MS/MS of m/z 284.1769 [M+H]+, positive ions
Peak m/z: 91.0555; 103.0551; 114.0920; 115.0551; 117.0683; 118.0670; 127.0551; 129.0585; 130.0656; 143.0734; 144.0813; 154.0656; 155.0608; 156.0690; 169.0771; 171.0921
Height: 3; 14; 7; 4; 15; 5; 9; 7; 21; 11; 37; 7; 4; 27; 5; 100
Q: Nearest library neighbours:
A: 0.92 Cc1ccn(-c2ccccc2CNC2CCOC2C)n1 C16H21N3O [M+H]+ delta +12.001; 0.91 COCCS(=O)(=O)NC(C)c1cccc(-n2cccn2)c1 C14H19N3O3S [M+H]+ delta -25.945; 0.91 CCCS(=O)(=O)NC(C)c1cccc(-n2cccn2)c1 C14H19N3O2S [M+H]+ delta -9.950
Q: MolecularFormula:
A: C17H21N3O
Q: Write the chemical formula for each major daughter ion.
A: 171.0921 C11H11N2+, 156.0690 C10H8N2+, 144.0813 C10H10N+, 130.0656 C9H8N+, 103.0551 C8H7+
Q: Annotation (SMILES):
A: CC(NC(=O)CCC1CC1)c1cccc(-n2cccn2)c1
Q: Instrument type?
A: Bruker timsTOF Pro 2
Q: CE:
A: 40 eV
